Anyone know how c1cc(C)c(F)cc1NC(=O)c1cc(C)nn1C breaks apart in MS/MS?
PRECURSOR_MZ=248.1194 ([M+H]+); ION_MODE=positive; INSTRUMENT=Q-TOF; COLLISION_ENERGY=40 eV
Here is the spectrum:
- +++, >30%: 97.0453	97.0766	123.0558	124.0562
- ++, 5-30%: 77.0389	83.0295	109.0451	216.0936
- +, <5%: 82.0530	95.0294	104.0501	138.0717	152.0517
